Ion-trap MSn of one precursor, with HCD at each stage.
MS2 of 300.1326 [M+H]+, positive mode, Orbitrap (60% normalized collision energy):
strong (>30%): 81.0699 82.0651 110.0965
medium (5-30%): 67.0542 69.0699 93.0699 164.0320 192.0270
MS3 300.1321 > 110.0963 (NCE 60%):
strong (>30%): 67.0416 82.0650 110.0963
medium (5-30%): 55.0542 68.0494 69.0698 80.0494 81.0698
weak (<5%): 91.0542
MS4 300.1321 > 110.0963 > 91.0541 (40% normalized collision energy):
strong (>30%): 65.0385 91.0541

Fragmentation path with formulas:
C14H17F3N3O+ -(C7H5F3N2O)-> C7H12N+ -(H5N)-> C7H7+
Formula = C14H16F3N3O
Smiles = O=C(NC12CCCC1NCC2)c1cc(C(F)(F)F)ccn1
Name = N-{octahydrocyclopenta[b]pyrrol-3a-yl}-4-(trifluoromethyl)pyridine-2-carboxamide
